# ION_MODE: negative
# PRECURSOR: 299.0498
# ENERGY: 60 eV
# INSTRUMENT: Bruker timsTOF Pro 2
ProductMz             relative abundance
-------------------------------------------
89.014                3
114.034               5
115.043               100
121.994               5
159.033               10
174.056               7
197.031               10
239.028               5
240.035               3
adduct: [M-H]-
formula: C15H12N2O3S
name: methyl 4-({4-oxo-3H,4H-thieno[3,2-d]pyrimidin-2-yl}methyl)benzoate
smiles: c1cc2nc(Cc3ccc(C(=O)OC)cc3)[nH]c(=O)c2s1
